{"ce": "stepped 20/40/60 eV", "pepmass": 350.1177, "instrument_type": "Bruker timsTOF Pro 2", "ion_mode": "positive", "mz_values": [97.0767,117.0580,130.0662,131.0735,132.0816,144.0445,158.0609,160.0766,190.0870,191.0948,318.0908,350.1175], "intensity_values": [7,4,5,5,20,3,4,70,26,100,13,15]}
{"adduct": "[M+H]+", "precursor_ion": "C16H20N3O4S+", "fragments": "318.0908 C15H16N3O3S+, 191.0948 C11H13NO2+, 190.0870 C11H12NO2+, 160.0766 C10H10NO+, 132.0816 C9H10N+", "formula": "C16H19N3O4S", "rdbe": "9", "groups": "ester; methoxy; aniline nitrogen; sulfonamide; benzene ring; imidazole", "smiles": "COC(=O)c1ccc2c(c1)CCCN2S(=O)(=O)c1cn(C)c(C)n1"}
